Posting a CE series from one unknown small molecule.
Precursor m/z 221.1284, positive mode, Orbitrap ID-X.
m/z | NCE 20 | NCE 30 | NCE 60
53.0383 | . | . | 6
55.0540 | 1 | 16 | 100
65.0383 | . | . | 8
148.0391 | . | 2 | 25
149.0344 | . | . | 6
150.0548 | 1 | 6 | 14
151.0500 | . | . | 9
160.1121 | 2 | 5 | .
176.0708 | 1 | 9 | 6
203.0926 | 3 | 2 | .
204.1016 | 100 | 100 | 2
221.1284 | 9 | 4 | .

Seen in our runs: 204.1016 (C12H14NO2+) tops the low-energy scan, 55.0540 (C4H7+) tops the high-energy scan.
- What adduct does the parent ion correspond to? [M+H]+
- Identify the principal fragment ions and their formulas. 204.1016 C12H14NO2+, 150.0548 C8H8NO2+, 148.0391 C8H6NO2+, 55.0540 C4H7+
- What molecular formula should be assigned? C12H16N2O2
- SMILES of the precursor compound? NC1CCN(c2ccc(C(=O)O)cc2)CC1
